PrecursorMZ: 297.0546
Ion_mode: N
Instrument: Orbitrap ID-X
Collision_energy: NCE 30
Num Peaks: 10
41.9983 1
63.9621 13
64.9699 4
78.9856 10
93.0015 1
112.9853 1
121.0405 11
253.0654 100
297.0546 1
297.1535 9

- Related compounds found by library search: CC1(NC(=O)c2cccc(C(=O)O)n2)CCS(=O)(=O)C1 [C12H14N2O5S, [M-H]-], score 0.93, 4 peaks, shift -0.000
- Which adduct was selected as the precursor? [M-H]-
- Neutral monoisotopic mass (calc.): 298.0623
- Formula: C12H14N2O5S
- SMILES: O=C(NC1CCCS(=O)(=O)C1)c1ccc(C(=O)O)nc1
